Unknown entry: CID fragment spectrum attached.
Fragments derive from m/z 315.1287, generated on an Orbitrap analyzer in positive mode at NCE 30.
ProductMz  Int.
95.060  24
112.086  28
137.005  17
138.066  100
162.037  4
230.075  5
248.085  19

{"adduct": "[M+H]+", "formula": "C16H18N4OS", "groups": "amide; thiophene; imidazole", "smiles": "O=C(CC(c1ccsc1)n1cccc1)NCCc1cnc[nH]1"}
